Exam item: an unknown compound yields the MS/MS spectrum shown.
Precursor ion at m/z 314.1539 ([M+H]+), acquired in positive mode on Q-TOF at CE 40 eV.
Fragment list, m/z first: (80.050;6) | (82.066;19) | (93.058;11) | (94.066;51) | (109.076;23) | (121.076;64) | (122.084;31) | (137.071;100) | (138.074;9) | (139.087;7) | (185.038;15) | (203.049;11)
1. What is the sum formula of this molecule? C14H23N3O3S
2. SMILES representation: CN(C)c1ccc(S(=O)(=O)N(C)CCC2CCCO2)cn1
